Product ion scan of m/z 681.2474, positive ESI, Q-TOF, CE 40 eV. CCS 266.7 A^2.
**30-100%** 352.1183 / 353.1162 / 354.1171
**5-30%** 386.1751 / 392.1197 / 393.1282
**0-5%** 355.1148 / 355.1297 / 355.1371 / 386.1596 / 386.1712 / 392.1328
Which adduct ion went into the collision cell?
[2M+Na]+
Top-ranked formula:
C18H20ClN3O
Annotate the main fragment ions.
352.1183 C18H20ClN3NaO+
